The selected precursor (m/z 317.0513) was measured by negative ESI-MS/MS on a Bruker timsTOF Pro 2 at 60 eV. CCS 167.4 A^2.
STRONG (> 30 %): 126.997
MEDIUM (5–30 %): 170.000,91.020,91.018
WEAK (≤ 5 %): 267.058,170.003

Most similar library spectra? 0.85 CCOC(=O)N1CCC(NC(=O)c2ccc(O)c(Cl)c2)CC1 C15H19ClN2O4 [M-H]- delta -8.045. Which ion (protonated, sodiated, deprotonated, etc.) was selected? [M-H]-. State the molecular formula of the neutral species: C13H13ClF2N2O3. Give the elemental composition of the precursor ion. C13H12ClF2N2O3-. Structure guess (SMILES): O=C1CCC(NC(=O)c2cc(Cl)ccc2OC(F)F)CN1. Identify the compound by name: 5-chloro-2-(difluoromethoxy)-N-(6-oxopiperidin-3-yl)benzamide.
